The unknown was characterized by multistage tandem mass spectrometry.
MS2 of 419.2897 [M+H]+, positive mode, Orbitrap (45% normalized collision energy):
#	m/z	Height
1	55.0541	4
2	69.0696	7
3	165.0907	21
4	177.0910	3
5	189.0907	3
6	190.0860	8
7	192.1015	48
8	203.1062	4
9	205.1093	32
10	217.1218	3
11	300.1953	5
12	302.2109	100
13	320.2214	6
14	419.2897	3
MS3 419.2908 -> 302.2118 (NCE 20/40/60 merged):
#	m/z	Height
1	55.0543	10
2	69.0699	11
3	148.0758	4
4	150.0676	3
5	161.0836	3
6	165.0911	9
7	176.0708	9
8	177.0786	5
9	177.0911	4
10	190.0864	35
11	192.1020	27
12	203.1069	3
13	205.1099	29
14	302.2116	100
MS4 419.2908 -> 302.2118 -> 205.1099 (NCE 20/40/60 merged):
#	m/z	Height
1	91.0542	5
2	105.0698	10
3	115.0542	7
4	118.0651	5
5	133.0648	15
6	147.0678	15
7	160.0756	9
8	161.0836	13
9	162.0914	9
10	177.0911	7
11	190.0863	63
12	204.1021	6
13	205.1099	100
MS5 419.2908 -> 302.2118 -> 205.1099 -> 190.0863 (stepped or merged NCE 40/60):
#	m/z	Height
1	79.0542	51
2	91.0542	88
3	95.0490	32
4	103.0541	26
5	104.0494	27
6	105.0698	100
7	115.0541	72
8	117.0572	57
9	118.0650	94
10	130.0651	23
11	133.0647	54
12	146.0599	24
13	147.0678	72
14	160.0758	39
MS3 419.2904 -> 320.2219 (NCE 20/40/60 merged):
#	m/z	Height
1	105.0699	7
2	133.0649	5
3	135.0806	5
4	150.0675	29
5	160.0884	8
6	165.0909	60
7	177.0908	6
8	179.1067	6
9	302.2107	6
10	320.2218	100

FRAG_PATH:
C24H39N2O4+ -(C5H11NO2)-> C19H28NO2+ -(C7H13)-> C12H15NO2+ -(CH3)-> C11H12NO2+
C24H39N2O4+ -(C5H9NO)-> C19H30NO3+
1. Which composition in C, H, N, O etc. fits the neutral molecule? C24H38N2O4
2. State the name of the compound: Valbenazine
3. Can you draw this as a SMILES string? COc1cc2c(cc1OC)C1CC(OC(=O)C(N)C(C)C)C(CC(C)C)CN1CC2
